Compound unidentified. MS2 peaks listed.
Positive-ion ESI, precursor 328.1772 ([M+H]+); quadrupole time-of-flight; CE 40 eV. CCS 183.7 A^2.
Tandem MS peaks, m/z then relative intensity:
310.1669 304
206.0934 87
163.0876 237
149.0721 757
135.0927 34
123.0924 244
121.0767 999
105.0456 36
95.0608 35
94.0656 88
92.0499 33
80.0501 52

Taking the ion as [M+H]+, the neutral mass is 328.1772 - 1.0073 = 327.1699 Da.
With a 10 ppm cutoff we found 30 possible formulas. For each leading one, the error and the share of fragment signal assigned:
C17H21N5O2 +1.2 ppm, 100%
C14H22FN5O3 -2.3 ppm, 100%
C12H22ClN9 +3.8 ppm, 90%
C15H26N3O3P -3.8 ppm, 90%
Tie-break: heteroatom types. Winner C17H21N5O2 (+1.2 ppm, RDBE 10); runner-up C14H22FN5O3 needs more element kinds.
How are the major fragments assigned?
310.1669 C17H20N5O+, loss of water (H2O)
163.0876 C9H11N2O+, loss of C8H11N3O
149.0721 C8H9N2O+, loss of C9H13N3O
123.0924 C7H11N2+, loss of C10H11N3O2
121.0767 C7H9N2+, loss of C10H13N3O2
The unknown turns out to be 5-cyclopropyl-1-methyl-N-[5-(morpholin-4-yl)pyridin-2-yl]-1H-pyrazole-4-carboxamide; its formula is C17H21N5O2 and its SMILES is c1(N2CCOCC2)ccc(NC(=O)c2cnn(C)c2C2CC2)nc1.
